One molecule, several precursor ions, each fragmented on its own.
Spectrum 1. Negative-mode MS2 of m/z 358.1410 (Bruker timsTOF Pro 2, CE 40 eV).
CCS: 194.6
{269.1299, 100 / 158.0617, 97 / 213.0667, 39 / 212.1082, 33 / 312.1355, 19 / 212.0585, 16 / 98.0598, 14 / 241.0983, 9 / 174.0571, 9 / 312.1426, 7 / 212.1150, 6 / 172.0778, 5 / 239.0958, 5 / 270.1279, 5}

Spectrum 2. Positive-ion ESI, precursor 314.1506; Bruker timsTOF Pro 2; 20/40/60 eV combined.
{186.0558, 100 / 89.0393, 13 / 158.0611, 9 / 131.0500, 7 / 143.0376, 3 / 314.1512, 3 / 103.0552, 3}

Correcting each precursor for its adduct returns 313.1428 from 358.1410 as [M+HCOO]-, 313.1433 from 314.1506 as [M+H]+.
1. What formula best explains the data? C17H19N3O3
2. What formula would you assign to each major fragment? from the [M+H]+ precursor, 186.0558 C11H8NO2+, 158.0611 C10H8NO+, 143.0376 C9H5NO+
3. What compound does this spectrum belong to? (3S,4S)-4-methyl-1-(2-methyl-1-oxo-1,2-dihydroisoquinoline-4-carbonyl)pyrrolidine-3-carboxamide
4. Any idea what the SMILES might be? CC1CN(C(=O)c2cn(C)c(=O)c3ccccc23)CC1C(N)=O
